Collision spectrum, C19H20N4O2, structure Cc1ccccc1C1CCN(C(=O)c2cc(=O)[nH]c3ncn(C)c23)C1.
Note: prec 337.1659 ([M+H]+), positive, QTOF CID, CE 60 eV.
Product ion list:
148.051 100 C7H6N3O+
132.057 62 C7H6N3+
149.059 32
120.057 30 C6H6N3+
150.065 20
121.064 19
107.024 18
105.070 18 C8H9+
115.055 17 C9H7+
178.060 12
130.079 12 C10H10+
130.042 11 C7H4N3+
